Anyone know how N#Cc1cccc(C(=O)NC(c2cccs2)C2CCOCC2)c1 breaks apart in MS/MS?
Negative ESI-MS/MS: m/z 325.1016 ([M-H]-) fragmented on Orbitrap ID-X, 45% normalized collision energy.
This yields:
[(41.9980, 25) CNO- | (82.9956, 36) C4H3S- | (102.0345, 100) C7H4N- | (110.0608, 10) C6H8NO- | (145.0404, 6) C8H5N2O- | (156.0328, 4) C9H4N2O- | (179.0532, 6) C10H11OS- | (211.0875, 10) C13H11N2O- | (240.0362, 56) C13H8N2OS- | (241.0982, 15) C14H13N2O2- | (325.1030, 5)]
